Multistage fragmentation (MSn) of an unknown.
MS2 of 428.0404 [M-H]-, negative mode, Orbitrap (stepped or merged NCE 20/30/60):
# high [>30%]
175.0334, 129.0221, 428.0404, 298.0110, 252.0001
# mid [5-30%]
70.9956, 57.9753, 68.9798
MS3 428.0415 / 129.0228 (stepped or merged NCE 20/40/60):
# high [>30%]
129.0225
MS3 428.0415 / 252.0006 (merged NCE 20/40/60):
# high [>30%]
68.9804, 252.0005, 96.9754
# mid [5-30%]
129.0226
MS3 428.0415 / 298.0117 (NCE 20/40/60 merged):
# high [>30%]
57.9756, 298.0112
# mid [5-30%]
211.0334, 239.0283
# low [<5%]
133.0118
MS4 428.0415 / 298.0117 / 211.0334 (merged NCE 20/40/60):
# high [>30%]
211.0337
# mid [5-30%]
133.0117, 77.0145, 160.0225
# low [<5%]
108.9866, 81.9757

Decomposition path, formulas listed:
C19H15ClN5OS2-, minus C14H9N3OS2 gives C5H6ClN2-
C19H15ClN5OS2-, minus C9H8N2S gives C10H7ClN3OS-
C19H15ClN5OS2-, minus C5H7ClN2 gives C14H8N3OS2-
Formula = C19H16ClN5OS2
Smiles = Cc1nn(-c2nc(CC(=O)Nc3nc(-c4ccccc4)cs3)cs2)c(C)c1Cl
